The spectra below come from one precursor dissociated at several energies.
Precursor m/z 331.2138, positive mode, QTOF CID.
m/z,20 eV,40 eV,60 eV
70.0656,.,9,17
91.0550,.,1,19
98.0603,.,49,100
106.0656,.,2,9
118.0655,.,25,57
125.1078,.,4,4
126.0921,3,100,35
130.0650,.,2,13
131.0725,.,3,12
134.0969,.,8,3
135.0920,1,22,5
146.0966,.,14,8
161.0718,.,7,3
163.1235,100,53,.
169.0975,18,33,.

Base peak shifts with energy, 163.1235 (C10H15N2+) first, then 98.0603 (C5H8NO+) at the top of the ramp.
{"adduct": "[M+H]+", "fragments": "169.0975 C8H13N2O2+; 163.1235 C10H15N2+; 146.0966 C10H12N+; 135.0920 C8H11N2+; 131.0725 C9H9N+; 130.0650 C9H8N+; 126.0921 C7H12NO+; 118.0655 C8H8N+", "formula": "C18H26N4O2", "smiles": "C1CN(C(=O)NCCCN2CCCC2=O)CC1Nc1ccccc1"}
